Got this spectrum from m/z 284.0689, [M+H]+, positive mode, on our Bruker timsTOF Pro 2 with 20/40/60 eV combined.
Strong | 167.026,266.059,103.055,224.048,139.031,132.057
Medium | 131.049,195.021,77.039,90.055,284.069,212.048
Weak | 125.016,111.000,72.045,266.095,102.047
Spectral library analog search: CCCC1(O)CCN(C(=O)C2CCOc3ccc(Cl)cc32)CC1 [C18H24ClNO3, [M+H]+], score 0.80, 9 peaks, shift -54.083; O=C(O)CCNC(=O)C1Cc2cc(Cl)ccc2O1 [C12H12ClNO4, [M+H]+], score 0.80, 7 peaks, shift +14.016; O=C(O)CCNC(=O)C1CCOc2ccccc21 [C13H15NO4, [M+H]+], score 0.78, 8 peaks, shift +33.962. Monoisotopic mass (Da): 283.0611. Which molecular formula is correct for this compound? C13H14ClNO4. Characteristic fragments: 125.016 = chlorobenzyl, 77.039 = phenyl. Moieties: carboxylic acid, amide, benzene ring, aryl chloride. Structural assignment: O=C(O)CCNC(=O)C1COc2ccc(Cl)cc2C1.
